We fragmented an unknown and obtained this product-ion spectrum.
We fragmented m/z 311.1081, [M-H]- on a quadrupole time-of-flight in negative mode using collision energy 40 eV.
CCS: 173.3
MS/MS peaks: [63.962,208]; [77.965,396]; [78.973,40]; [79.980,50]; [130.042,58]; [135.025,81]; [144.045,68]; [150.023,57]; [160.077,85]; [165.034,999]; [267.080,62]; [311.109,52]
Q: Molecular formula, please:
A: C14H20N2O4S
Q: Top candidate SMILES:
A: COc1cccc2c1CCC2NS(=O)(=O)N1CCOCC1
